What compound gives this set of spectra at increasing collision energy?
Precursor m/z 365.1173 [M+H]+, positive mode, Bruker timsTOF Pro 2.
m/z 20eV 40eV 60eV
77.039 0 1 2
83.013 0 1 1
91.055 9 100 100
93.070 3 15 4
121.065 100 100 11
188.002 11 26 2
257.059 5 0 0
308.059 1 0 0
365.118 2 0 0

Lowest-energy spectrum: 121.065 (C8H9O+) on top. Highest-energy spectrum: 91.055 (C7H7+) on top.
Give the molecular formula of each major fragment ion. 188.002 C6H6NO4S+, 121.065 C8H9O+, 93.070 C7H9+, 91.055 C7H7+. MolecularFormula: C17H20N2O5S. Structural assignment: CNS(=O)(=O)c1cc(C(=O)N(Cc2ccccc2OC)C2CC2)co1.
